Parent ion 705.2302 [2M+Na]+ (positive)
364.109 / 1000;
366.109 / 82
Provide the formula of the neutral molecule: C18H19N3O2S
Instrument: Bruker timsTOF Pro 2
CE: 20 eV
Collision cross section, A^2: 244.4
